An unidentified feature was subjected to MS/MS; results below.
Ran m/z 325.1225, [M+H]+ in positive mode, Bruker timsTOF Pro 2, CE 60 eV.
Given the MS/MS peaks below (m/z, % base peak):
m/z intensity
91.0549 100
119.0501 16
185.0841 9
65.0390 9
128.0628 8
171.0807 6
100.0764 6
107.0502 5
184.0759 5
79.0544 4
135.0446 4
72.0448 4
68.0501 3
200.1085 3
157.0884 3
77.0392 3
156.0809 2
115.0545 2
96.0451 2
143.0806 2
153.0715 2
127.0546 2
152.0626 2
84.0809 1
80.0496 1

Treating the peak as [M+H]+ leaves a neutral of 325.1225 - 1.0073 = 324.1152 Da.
Elemental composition C15H20N2O4S (+2.6 ppm, RDBE 7), picked from 60 formulas within 10 ppm.
Working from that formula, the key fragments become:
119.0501 C8H7O+, loss of C7H14N2O3S
107.0502 C7H7O+, loss of C8H14N2O3S
100.0764 C5H10NO+, loss of C10H11NO3S
91.0549 C7H7+, loss of C8H14N2O4S; benzyl/tropylium
79.0544 C6H7+, loss of C9H14N2O4S
72.0448 C3H6NO+, loss of C12H15NO3S
65.0390 C5H5+, loss of C10H16N2O4S
Possible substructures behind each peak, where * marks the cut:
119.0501 *c1cccc2c1OCC2
72.0448 *C(=O)N(C)C
It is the C15H20N2O4S compound drawn as CN(C)C(=O)C1CCN(S(=O)(=O)c2cccc3c2OCC3)C1.
